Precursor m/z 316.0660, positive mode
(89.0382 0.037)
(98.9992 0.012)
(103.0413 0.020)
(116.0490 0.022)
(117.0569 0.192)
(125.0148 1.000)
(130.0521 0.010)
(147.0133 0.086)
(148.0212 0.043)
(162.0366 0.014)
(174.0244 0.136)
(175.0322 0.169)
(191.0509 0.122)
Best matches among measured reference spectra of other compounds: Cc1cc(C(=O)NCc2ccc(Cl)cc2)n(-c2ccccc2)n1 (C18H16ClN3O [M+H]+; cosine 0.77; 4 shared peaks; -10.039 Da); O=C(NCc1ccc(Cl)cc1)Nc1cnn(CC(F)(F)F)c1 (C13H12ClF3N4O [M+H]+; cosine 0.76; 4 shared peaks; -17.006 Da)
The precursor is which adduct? [M+H]+
Which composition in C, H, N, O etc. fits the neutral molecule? C16H14ClN3S
Top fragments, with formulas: 191.0509 C9H9N3S+; 175.0322 C9H7N2S+; 174.0244 C9H6N2S+; 125.0148 C7H6Cl+; 89.0382 C7H5+
Diagnostic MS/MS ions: 125.0148 = chlorobenzyl
Connectivity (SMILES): Nn1cc(-c2ccccc2)nc1SCc1ccccc1Cl
Instrument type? Orbitrap ID-X
Collision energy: NCE 60
